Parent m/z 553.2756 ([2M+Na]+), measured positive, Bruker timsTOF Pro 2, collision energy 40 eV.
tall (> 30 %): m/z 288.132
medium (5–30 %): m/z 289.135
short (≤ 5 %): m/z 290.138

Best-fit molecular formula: C13H19N3O3. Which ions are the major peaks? 288.132 C13H19N3NaO3+.
